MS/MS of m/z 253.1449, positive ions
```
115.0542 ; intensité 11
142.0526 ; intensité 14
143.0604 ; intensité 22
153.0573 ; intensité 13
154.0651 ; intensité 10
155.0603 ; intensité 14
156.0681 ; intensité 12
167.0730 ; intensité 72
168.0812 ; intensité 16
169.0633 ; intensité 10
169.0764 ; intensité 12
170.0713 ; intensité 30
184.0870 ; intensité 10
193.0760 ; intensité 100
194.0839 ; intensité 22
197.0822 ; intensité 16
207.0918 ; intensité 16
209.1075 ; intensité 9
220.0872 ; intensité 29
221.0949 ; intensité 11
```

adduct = [M+H]+
candidate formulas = C15H16N4 (+0.5 ppm), C12H25FS2 (-2.2 ppm), C12H17FN4O (-4.0 ppm); 5 CHNOPSFCl formulas within 5 ppm
formula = C15H16N4
precursor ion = C15H17N4+
smiles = c1ccc(N2CCC(C)C2)c(C#N)c1-n1cccn1
instrument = Orbitrap ID-X
collision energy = NCE 60
